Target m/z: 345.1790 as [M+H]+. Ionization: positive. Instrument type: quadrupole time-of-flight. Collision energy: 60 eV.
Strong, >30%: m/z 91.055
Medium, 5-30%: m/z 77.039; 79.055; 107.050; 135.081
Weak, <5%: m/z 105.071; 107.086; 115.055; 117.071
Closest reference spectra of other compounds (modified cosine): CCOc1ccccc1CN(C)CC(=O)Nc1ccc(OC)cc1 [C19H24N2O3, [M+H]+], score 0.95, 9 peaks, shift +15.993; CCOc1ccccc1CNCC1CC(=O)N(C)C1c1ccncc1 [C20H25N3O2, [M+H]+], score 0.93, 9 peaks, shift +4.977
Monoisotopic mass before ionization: 344.1712
Possible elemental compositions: C12H29N2O7P (+1.4 ppm), C17H23F3N2O2 (+1.6 ppm), C14H25ClN6O2 (-3.0 ppm), C13H30FN2O3PS (+5.4 ppm); 49 CHNOPSFCl formulas within 10 ppm
Empirical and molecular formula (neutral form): C17H23F3N2O2
Identify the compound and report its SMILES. CCOc1ccccc1CNC1CCC(C(F)(F)F)N(C(C)=O)C1
